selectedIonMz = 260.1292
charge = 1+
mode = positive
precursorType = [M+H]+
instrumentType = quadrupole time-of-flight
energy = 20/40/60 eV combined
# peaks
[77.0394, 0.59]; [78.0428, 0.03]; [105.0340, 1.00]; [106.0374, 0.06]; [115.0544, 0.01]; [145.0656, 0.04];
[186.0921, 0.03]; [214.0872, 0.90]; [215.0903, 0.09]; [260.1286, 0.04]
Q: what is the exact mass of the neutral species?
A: 259.1208
Q: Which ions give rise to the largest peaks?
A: 214.0872 C13H12NO2+, 105.0340 C7H5O+, 77.0394 C6H5+
Q: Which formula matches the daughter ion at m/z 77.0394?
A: C6H5+
Q: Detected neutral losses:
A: C2H6O (ethanol) to 214.0872
Q: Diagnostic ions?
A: 105.0340 = benzoyl; 77.0394 = phenyl
Q: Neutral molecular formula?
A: C15H17NO3
Q: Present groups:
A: ester; amide; benzene ring; pyrrolidine
Q: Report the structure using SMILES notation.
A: CCOC(=O)C12CC(CN1C(=O)c1ccccc1)C2
